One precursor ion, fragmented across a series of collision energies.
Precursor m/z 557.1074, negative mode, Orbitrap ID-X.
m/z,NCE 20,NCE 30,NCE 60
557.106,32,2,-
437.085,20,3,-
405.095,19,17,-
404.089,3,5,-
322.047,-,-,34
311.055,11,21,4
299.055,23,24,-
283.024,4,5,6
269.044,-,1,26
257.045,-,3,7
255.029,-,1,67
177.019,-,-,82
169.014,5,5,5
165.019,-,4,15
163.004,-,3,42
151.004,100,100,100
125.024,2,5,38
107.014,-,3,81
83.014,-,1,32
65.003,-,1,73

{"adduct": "[M-H]-", "fragments": "437.085 C23H17O9-; 405.095 C23H17O7-; 322.047 C18H10O6-; 311.055 C17H11O6-; 299.055 C16H11O6-; 269.044 C15H9O5-; 255.029 C14H7O5-; 177.019 C9H5O4-", "formula": "C30H22O11", "class": "2-arylbenzofuran flavonoids", "smiles": "O=C1c2c(O)cc(O)cc2OC12c1c(cc(O)c3c1OC(c1ccc(O)cc1)C(O)C3)OC2(O)c1ccc(O)cc1"}
